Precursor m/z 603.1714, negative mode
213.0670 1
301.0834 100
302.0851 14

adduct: [2M-H]-
neutral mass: 302.0903
formula: C15H14N2O5
precursor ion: C30H27N4O10-
fragments: 301.0834 C15H13N2O5-
smiles: O=C(O)C1CN(C(=O)c2cc(O)nc3ccccc23)CCO1
instrument: Bruker timsTOF Pro 2
collision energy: 20 eV
ccs: 227.3
